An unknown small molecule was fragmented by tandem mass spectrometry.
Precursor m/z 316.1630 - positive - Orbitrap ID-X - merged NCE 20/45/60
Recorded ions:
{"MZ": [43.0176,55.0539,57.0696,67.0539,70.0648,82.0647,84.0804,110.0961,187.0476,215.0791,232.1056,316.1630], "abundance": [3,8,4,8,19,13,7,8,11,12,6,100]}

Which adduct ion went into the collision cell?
[M+H]+
Monoisotopic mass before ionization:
315.1558
Deduce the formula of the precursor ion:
C15H21F3N3O+
Which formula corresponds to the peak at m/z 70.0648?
C4H8N+
Loss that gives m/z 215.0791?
C5H11NO
Diagnostic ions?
70.0648 = pyrrolinium (proline/pyrrolidine immonium), 57.0696 = butyl cation
Proposed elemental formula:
C15H20F3N3O
Groups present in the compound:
tertiary amine; aniline nitrogen; pyridine; pyrrolidine; trifluoromethyl
Canonical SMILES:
FC(F)(F)c1ccnc(NC2CCN(C3CCOCC3)C2)c1
